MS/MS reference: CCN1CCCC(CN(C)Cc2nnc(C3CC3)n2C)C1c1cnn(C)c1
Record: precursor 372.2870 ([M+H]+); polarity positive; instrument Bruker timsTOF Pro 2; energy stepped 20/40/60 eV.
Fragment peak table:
```
82.0655:3
95.0609:6
136.0878:100
179.1303:70
206.1662:14
372.2876:43
```
